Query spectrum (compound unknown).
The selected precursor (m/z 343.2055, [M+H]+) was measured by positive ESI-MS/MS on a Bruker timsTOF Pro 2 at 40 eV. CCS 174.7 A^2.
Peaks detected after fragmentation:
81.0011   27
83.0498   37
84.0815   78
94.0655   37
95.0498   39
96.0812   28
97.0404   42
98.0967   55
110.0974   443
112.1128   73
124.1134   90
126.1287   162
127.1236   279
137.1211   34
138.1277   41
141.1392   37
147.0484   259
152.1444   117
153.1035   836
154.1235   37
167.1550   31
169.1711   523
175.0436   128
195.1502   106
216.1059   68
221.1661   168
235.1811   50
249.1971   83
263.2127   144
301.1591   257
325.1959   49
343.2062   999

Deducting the [M+H]+ adduct from the precursor gives 343.2055 - 1.0073 = 342.1982 Da.
Considering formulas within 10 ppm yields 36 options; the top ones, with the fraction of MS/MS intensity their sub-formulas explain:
C15H24F2N6O +0.8 ppm, 94%
C17H30N2O3S +1.5 ppm, 100%
C17H27FN2O4 +8.0 ppm, 91%
C13H26N8OS +9.3 ppm, 93%
Best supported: C17H30N2O3S, mass error +1.5 ppm, RDBE 4.
Fragment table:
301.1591 C14H25N2O3S+, loss of propene (C3H6)
263.2127 C16H27N2O+, loss of CH4O2S
221.1661 C13H21N2O+, loss of C4H10O2S
169.1711 C10H21N2+, loss of C7H10O3S
153.1035 C8H13N2O+, loss of C9H18O2S
147.0484 C6H11O2S+, loss of C11H20N2O
127.1236 C7H15N2+, loss of C10H16O3S
126.1287 C8H16N+, loss of C9H15NO3S
110.0974 C7H12N+, loss of C10H19NO3S
Product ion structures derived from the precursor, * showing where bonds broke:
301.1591 *N1C2CCC1CN(C(=O)CC1(CS(C)(=O)=O)CC1)CC2
263.2127 *CC1(CC(=O)N2CCC3CCC(C2)N3C(C)C)CC1
221.1661 *CC1(CC(=O)N2CCC3CCC(C2)N3*)CC1
169.1711 *N1CCC2CCC(C1)N2C(C)C
Final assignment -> 2-[1-(methanesulfonylmethyl)cyclopropyl]-1-[9-(propan-2-yl)-3,9-diazabicyclo[4.2.1]nonan-3-yl]ethan-1-one, C17H30N2O3S, C1(CC(=O)N2CCC3CCC(C2)N3C(C)C)(CS(C)(=O)=O)CC1
